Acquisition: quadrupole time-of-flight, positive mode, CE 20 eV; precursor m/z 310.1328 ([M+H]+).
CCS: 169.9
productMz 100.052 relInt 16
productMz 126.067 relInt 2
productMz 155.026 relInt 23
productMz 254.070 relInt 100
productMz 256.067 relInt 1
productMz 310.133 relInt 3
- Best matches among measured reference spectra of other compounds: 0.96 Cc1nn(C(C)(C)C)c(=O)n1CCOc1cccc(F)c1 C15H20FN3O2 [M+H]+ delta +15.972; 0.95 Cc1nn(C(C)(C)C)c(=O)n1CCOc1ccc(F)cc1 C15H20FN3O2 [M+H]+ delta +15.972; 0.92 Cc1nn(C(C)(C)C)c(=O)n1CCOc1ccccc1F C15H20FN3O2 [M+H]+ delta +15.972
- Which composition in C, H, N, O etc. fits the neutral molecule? C15H20ClN3O2
- Assign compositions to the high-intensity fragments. 254.070 C11H13ClN3O2+; 155.026 C8H8ClO+; 100.052 C3H6N3O+
- RDBE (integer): 7
- Substructure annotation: benzene ring, aryl chloride
- Structure, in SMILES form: c1(C)nn(C(C)(C)C)c(=O)n1CCOc1ccccc1Cl
